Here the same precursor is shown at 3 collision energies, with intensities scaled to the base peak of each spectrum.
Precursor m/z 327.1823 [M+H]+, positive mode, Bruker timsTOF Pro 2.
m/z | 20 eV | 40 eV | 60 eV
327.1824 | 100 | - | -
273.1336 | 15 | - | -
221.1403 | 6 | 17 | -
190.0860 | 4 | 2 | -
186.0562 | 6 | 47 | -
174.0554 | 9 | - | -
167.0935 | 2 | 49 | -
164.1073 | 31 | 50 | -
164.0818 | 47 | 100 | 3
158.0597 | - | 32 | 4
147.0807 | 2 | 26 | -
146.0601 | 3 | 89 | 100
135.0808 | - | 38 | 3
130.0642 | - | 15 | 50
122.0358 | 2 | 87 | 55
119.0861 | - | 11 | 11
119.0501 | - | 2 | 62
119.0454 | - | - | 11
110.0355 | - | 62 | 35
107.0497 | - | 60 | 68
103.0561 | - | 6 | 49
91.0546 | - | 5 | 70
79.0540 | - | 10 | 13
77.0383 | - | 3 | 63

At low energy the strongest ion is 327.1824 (C18H23N4O2+), but at high energy 146.0601 (C9H8NO+) outgrows it.
Question: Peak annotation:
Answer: 273.1336 C14H17N4O2+; 164.1073 C10H14NO+; 164.0818 C8H10N3O+; 158.0597 C10H8NO+; 147.0807 C10H11O+; 146.0601 C9H8NO+; 135.0808 C9H11O+; 130.0642 C9H8N+
Question: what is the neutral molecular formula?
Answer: C18H22N4O2
Question: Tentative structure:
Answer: CC1COc2ccccc2CN1C(=O)Nc1cnn(C2CCC2)c1
